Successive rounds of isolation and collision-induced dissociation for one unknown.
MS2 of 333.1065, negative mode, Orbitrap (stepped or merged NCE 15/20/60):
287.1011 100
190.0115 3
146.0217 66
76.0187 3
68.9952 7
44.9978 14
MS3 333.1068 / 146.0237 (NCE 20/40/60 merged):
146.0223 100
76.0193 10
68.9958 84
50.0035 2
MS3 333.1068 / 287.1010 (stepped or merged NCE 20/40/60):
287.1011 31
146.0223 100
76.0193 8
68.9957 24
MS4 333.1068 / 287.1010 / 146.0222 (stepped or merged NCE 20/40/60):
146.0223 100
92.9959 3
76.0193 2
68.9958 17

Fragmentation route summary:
C14H16F3N2O4-, minus CH2O2 gives C13H14F3N2O2-, minus C7H11NO2 gives C6H3F3N-
How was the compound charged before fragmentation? [M+HCOO]-. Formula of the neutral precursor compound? C13H15F3N2O2. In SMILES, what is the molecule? O=C(NCC1CCCOC1)c1ccc(C(F)(F)F)nc1.
